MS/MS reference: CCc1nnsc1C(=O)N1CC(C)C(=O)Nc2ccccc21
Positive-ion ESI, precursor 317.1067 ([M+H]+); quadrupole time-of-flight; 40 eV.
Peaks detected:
质荷比 | 相对强度 | 归属
----- | ----- | -----
69.0344 | 25 | C4H5O+
84.9749 | 23 | 
113.0060 | 56 | 
115.0331 | 51 | C4H7N2S+
119.0609 | 477 | C7H7N2+
133.0404 | 53 | C7H5N2O+
135.0561 | 29 | C7H7N2O+
147.0559 | 1000 | C8H7N2O+
175.0875 | 58 | C10H11N2O+
317.1064 | 53 | C15H17N4O2S+
